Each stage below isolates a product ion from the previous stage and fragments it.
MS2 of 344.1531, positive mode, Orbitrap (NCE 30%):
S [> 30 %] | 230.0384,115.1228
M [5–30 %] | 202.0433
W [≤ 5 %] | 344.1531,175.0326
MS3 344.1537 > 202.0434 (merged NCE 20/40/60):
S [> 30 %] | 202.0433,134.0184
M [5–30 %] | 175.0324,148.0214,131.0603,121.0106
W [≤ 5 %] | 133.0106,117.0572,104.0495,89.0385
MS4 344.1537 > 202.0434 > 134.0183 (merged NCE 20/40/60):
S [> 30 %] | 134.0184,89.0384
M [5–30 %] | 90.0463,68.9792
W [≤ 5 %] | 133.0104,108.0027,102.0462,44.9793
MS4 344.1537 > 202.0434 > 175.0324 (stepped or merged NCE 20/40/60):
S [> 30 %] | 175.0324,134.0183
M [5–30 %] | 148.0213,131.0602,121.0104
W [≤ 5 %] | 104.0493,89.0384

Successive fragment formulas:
C17H22N5OS+ -(C7H14N2O)-> C10H8N3S+ -(CHN)-> C9H7N2S+
Q: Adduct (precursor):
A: [M+H]+
Q: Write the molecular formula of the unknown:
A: C17H21N5OS
Q: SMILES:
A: CCN1CCN(C(c2ccccc2)c2sc3ncnn3c2O)CC1
